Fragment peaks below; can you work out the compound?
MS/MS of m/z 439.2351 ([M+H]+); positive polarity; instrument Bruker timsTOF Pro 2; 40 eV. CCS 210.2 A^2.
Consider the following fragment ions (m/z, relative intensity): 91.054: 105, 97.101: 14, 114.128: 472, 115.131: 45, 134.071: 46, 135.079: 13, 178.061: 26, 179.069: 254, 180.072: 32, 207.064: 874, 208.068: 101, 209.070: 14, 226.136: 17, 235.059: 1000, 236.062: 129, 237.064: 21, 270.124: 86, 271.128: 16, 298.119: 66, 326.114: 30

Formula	C24H30N4O4
Smiles	CC1CCCC(C)N1C(=O)Cn1nc2c(cc1=O)CN(C(=O)OCc1ccccc1)CC2
